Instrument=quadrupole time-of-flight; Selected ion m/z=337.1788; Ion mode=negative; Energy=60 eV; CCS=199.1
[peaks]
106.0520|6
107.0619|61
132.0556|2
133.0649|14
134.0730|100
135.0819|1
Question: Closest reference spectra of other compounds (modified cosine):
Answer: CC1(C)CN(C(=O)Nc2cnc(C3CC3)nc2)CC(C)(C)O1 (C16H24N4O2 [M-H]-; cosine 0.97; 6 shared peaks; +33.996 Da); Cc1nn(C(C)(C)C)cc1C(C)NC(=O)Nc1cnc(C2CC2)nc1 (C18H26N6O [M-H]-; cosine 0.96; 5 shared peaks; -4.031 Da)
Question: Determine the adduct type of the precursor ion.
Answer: [M-H]-
Question: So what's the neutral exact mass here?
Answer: 338.1855
Question: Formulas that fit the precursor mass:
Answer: C20H25F3O (+1.0 ppm), C18H22N6O (+1.7 ppm), C12H24F2N6O3 (-5.1 ppm), C18H27FN2OS (+9.7 ppm); 36 CHNOPSFCl formulas within 10 ppm
Question: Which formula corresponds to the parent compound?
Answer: C18H22N6O
Question: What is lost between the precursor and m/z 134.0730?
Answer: C11H13N3O
Question: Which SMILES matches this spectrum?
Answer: O=C(NCc1ccc(N2CCCC2)nc1)Nc1cnc(C2CC2)nc1
